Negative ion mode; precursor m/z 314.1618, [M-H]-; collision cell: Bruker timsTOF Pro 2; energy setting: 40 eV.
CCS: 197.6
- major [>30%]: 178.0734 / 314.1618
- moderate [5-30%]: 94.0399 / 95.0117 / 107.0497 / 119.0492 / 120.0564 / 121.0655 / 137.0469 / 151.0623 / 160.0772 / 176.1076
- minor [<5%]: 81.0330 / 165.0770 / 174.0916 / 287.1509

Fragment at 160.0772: C10H10NO-. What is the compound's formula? C16H21N5O2. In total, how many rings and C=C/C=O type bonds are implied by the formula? 9. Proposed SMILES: COc1cccc(C(C)N2CCN(C(=O)c3c[nH]nn3)CC2)c1.
